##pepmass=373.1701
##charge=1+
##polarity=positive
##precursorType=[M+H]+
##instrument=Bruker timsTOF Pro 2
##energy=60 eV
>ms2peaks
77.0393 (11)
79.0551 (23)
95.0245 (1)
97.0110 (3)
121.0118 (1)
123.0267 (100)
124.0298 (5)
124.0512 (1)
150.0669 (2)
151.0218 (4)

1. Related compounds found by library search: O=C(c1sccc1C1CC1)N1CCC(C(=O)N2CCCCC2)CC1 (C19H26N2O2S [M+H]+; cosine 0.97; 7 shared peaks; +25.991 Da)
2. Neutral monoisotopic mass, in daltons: 372.1620
3. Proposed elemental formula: C19H24N4O2S
4. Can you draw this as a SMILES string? CCOc1ccnc(N2CCCN(C(=O)c3sccc3C3CC3)CC2)n1
